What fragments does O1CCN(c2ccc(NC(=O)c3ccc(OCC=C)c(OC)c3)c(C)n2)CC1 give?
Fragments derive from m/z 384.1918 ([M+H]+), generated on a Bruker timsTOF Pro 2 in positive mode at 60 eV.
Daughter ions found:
Product m/z;INTENSITY;Ion
121.0290;0.30;C7H5O2+
148.0877;0.60;C8H10N3+
149.0240;1.00;C8H5O3+
149.0954;0.62;C10H13O+
150.1026;0.46;C8H12N3+
193.1216;0.34;
298.1191;0.96;C16H16N3O3+
342.1449;0.57;C18H20N3O4+
Collision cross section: 208.2
